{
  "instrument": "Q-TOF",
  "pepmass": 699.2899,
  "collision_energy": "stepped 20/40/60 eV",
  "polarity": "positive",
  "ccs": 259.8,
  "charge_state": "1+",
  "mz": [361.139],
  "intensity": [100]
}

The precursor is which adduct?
[2M+Na]+
Which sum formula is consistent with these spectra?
C17H18N6O2
